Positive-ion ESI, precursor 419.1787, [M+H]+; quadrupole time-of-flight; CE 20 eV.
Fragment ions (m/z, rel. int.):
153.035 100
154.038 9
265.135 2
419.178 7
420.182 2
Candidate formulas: C20H29F2O5P (-1.5 ppm), C33H22 (-1.7 ppm), C22H24F2N2O4 (+2.4 ppm), C19H34ClF3S2 (-6.8 ppm), C13H32FN6O2PS2 (-8.5 ppm); 158 CHNOPSFCl formulas within 10 ppm. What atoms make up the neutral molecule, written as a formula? C22H24F2N2O4. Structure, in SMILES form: COc1ccc(C(=O)N2CC(C)N(C(=O)c3ccc(OC)cc3F)C(C)C2)c(F)c1. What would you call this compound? 1,4-bis(2-fluoro-4-methoxybenzoyl)-2,6-dimethylpiperazine.
